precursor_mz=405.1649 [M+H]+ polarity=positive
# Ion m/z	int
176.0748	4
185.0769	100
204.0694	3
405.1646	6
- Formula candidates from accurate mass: C21H25FN2O3S (+1.6 ppm), C20H24N2O7 (-1.8 ppm), C17H29Cl2F3N2O (-8.1 ppm); 144 CHNOPSFCl formulas within 10 ppm
- What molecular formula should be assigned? C21H25FN2O3S
- Major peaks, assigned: 204.0694 C8H14NO3S+, 185.0769 C13H10F+, 176.0748 C7H14NO2S+
- Calculate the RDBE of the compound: 10
- Proposed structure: O=S(=O)(CC)N1CCC(C(=O)NCc2ccc(-c3ccccc3)cc2F)CC1
- Which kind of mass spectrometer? Bruker timsTOF Pro 2
- CE: 20 eV
- Collision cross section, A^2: 200.6
